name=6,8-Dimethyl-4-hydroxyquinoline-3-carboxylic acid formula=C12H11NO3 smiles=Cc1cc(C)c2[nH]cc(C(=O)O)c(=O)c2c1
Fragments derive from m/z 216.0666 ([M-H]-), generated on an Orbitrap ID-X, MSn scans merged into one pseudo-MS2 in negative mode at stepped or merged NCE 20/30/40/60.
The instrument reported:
216.0659	5	C12H10NO3-
172.0762	100	C11H10NO-
171.0687	19	C11H9NO-
170.0609	3	C11H8NO-
157.0531	8	C10H7NO-
